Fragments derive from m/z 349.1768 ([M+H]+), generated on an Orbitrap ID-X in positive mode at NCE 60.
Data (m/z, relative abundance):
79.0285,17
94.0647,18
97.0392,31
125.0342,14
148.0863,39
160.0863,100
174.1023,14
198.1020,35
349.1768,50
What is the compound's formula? C19H20N6O. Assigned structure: Cn1c(N2CC3CN(C(=O)c4cnccn4)CC3C2)nc2ccccc21.
